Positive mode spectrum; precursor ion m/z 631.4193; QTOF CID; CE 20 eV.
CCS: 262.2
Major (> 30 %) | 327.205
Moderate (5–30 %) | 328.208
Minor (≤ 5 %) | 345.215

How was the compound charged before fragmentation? [2M+Na]+. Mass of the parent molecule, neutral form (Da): 304.2151. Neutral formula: C18H28N2O2.
